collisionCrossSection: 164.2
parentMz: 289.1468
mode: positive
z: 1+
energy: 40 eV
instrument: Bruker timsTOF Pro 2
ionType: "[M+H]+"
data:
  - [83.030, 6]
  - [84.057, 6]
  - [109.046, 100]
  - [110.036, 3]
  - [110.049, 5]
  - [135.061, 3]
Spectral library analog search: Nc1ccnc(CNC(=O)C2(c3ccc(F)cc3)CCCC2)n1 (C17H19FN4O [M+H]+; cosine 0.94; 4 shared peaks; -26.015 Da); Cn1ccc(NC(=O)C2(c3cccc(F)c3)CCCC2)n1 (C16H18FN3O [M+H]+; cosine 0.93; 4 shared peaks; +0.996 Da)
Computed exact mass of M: 288.1386
Formula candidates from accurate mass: C7H19ClF2N8 (+2.1 ppm), C15H17FN4O (+3.1 ppm), C10H23F2N2O3P (-6.6 ppm); 22 CHNOPSFCl formulas within 10 ppm
Predicted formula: C15H17FN4O
Hallmark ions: 109.046 = fluorobenzyl
Proposed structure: n1(C)ncnc1C(=O)NCC1(c2cccc(F)c2)CCC1
Name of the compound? N-{[1-(3-fluorophenyl)cyclobutyl]methyl}-1-methyl-1H-1,2,4-triazole-5-carboxamide
